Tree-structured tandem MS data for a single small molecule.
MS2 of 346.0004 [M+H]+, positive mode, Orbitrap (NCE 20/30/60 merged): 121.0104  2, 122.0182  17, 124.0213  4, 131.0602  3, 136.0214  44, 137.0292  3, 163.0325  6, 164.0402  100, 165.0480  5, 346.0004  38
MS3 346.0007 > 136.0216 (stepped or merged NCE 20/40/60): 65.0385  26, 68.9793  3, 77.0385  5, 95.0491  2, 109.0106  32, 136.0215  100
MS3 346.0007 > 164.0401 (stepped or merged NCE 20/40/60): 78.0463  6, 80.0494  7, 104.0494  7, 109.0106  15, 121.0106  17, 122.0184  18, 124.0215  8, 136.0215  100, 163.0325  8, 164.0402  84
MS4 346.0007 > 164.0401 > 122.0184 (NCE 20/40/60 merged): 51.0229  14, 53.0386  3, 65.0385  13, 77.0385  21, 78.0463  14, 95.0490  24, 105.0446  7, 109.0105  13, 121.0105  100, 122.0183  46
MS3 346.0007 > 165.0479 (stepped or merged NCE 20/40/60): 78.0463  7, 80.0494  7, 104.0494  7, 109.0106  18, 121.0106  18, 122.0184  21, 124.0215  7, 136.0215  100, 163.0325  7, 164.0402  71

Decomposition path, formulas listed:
C15H13BrN3S+ -(C7H5BrN)-> C8H8N2S+ -(CH2N2)-> C7H6S+
C15H13BrN3S+ -(C7H4BrN)-> C8H9N2S+
FORMULA: C15H12BrN3S
SMILES: Cn1c(=NN=Cc2ccc(Br)cc2)sc2ccccc21
